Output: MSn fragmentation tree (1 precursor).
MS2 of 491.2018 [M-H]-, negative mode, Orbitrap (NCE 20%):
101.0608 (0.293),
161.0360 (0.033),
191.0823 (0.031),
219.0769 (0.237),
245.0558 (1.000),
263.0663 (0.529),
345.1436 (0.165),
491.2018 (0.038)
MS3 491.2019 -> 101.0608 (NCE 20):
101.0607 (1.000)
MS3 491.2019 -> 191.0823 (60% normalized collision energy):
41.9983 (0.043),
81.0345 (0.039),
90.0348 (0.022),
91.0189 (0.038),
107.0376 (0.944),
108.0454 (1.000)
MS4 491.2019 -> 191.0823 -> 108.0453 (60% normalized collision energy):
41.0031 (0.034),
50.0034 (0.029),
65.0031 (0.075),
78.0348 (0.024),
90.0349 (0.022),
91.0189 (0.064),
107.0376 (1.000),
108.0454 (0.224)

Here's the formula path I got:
C24H31N2O9- -(C19H22N2O7)-> C5H9O2-
C24H31N2O9- -(C14H20O7)-> C10H11N2O2- -(C4H5NO)-> C6H6NO-
Q: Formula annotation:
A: C24H32N2O9
Q: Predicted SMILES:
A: CC=C(NC(=O)c1cccc(NC=O)c1O)C(=O)OC(C)C(OC(=O)C(C)CC)C(CC)C(=O)O
